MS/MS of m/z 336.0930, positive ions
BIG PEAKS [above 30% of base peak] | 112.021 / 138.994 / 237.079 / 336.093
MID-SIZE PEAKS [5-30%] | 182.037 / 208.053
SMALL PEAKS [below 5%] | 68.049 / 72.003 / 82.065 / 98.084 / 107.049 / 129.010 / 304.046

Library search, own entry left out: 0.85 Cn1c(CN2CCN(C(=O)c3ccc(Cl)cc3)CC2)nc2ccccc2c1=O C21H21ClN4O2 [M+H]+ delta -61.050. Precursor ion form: [M+H]+. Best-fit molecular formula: C16H18ClN3OS. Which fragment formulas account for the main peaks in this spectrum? 237.079 C12H14ClN2O+; 208.053 C11H11ClNO+; 182.037 C9H9ClNO+; 138.994 C7H4ClO+; 112.021 C5H6NS+; 98.084 C5H10N2+. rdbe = 9. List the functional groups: amide, tertiary amine, benzene ring, piperazine, thiazole, aryl chloride. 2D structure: Cc1csc(CN2CCN(C(=O)c3cccc(Cl)c3)CC2)n1. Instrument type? Orbitrap ID-X. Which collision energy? NCE 20/30/60 merged.
